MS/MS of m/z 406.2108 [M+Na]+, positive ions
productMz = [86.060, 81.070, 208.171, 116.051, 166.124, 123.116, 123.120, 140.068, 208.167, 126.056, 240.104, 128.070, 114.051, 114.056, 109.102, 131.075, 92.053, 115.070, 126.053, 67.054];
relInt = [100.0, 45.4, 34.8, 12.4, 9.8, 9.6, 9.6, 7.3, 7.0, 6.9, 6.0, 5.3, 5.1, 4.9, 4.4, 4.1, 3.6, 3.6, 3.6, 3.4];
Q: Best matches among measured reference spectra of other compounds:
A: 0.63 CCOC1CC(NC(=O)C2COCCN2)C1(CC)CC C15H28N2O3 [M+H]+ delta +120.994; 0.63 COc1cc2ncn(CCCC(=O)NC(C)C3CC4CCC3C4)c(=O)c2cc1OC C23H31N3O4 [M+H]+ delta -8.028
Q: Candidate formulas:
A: C22H29N3O3 (+1.8 ppm), C20H34NO4P (-2.5 ppm), C19H33N3O3S (-7.0 ppm), C20H28F3N3O (+8.2 ppm); 48 CHNOPSFCl formulas within 10 ppm
Q: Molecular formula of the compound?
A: C22H29N3O3
Q: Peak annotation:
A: 208.171 C13H22NO+; 86.060 C4H8NO+; 81.070 C6H9+
Q: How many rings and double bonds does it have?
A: 10
Q: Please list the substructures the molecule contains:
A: amide; methoxy; benzene ring; piperidine
Q: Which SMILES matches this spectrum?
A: COc1ccc(-c2noc(CCCC(=O)N3CCCC4CCCCC43)n2)cc1
Q: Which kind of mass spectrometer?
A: Bruker timsTOF Pro 2
Q: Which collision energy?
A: 60 eV
Q: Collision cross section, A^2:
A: 203.7
